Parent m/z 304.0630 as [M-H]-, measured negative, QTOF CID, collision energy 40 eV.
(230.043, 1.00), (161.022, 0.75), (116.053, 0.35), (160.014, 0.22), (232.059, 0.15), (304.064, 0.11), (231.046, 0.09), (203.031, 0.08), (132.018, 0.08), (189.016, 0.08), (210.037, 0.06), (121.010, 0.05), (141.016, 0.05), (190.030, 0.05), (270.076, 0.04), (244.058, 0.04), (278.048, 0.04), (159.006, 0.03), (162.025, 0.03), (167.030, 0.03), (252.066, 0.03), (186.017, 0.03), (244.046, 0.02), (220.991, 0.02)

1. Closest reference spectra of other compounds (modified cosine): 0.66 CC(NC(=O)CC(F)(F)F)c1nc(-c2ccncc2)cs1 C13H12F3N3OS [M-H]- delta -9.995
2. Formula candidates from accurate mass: C13H14F3NO2S (+1.8 ppm), C9H21FNO3PS2 (+6.0 ppm), C8H17FNO8P (+8.8 ppm); 59 CHNOPSFCl formulas within 10 ppm
3. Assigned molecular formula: C13H14F3NO2S
4. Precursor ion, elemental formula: C13H13F3NO2S-
5. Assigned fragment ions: 232.059 C10H9F3NO2-, 230.043 C10H7F3NO2-, 161.022 C7H4F3O-, 160.014 C7H3F3O-, 116.053 C5H10NS-
6. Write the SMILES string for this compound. O=C(c1cccc(C(F)(F)F)c1O)N1CCCSCC1
